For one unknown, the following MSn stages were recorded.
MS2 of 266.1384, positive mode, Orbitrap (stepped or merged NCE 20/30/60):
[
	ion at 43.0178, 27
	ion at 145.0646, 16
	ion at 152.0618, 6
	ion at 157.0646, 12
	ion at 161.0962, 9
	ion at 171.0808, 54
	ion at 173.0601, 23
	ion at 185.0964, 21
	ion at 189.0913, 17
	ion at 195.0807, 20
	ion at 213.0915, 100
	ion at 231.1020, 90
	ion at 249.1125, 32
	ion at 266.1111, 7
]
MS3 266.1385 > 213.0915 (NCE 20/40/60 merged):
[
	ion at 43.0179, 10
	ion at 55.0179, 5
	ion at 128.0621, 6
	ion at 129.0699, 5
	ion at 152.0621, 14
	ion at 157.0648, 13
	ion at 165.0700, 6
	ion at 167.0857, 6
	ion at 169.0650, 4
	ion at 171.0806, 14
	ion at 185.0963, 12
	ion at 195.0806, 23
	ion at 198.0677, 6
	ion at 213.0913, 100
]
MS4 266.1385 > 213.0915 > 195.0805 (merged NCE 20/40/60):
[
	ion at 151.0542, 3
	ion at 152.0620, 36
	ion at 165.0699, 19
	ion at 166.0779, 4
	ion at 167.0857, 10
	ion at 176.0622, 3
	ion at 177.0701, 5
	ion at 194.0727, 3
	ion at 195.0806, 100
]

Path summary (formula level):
C14H20NO4+ -(H7NO2)-> C14H13O2+ -(H2O)-> C14H11O+
adduct: [M+NH4]+
formula: C14H16O4
class: 2-benzopyrans
smiles: CC(=O)CCCC1Cc2cccc(O)c2C(=O)O1
name: 3-(4-Oxopentyl)-8-hydroxy-3,4-dihydro-1H-2-benzopyran-1-one
